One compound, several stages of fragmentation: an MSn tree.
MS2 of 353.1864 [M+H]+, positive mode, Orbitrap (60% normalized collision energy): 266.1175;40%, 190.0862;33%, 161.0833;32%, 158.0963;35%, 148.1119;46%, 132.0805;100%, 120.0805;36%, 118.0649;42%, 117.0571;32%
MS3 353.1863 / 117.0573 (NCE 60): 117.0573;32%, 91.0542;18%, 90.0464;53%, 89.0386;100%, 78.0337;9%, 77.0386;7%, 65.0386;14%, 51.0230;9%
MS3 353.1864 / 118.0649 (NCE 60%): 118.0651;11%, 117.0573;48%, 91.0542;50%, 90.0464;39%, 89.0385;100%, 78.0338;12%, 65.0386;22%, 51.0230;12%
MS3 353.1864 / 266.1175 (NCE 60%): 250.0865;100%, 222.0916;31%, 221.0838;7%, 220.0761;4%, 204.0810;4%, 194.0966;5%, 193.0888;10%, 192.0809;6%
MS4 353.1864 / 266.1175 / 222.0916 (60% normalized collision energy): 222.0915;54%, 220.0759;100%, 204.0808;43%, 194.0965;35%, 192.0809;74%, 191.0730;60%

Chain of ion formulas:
C21H25N2O3+, minus C13H18NO3 gives C8H7N+
C21H25N2O3+, minus C4H9NO gives C17H16NO2+, minus C2H4O gives C15H12NO+
Question: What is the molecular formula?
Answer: C21H24N2O3
Question: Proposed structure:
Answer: COc1cc2c(cc1OC)N1C(=O)CC34C=CCN5CCC2C(CC3)C514
Question: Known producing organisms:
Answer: Schizozygia coffaeoides
